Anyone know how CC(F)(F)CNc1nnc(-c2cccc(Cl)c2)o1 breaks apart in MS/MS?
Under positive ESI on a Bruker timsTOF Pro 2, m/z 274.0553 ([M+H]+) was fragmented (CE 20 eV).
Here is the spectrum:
m/z  height
274.056  999
254.050  475
234.044  27
231.051  63
211.044  156
195.020  64
191.038  33
179.002  128
156.069  21
153.022  188
111.000  32
CCS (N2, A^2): 159.8
